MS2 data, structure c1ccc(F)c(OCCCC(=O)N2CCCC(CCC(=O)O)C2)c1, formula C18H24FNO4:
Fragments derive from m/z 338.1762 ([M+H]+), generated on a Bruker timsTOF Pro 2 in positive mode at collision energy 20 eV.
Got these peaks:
  (140.108, 42)
  (158.118, 19)
  (181.066, 10)
  (226.144, 92)
  (338.177, 100)
